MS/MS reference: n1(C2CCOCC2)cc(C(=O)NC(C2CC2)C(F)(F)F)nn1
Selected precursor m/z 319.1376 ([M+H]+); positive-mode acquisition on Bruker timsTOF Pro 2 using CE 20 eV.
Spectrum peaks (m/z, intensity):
85.0401; 6
85.0654; 13 (C5H9O+)
103.0356; 3 (C5H5F2+)
140.0692; 4 (C5H9F3N+)
179.0797; 5
180.0776; 63 (C8H10N3O2+)
197.1042; 4 (C8H13N4O2+)
198.0887; 5
207.0749; 43
235.0808; 38 (C8H10F3N4O+)
289.1272; 3 (C12H16F3N4O+)
319.1378; 100 (C13H18F3N4O2+)
Ion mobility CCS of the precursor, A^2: 176.2
